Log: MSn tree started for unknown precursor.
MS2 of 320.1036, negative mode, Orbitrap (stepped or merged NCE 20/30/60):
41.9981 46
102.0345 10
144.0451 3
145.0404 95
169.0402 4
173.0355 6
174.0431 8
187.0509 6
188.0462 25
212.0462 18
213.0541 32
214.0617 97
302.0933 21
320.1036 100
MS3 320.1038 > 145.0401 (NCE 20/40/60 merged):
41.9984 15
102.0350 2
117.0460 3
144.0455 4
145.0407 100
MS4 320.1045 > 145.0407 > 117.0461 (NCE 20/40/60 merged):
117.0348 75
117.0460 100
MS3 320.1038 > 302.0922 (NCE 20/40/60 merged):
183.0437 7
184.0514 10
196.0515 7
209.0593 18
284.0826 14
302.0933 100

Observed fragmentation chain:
C18H14N3O3- -(C10H9NO2)-> C8H5N2O- -(CO)-> C7H5N2-
C18H14N3O3- -(H2O)-> C18H12N3O2-
PRECURSOR_TYPE:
[M-H]-
Which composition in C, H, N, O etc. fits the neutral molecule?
C18H15N3O3
Which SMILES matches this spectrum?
O=C(NC1COc2ccccc2C1)c1n[nH]c(=O)c2ccccc12
